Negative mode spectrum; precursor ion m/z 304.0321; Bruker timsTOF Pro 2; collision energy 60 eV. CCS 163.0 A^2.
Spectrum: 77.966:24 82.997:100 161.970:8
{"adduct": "[M-H]-", "formula": "C11H15NO5S2", "groups": "carboxylic acid, sulfonamide, thiophene", "name": "2-(oxan-4-yl)-2-(thiophene-2-sulfonamido)acetic acid", "smiles": "O=C(O)C(NS(=O)(=O)c1cccs1)C1CCOCC1"}
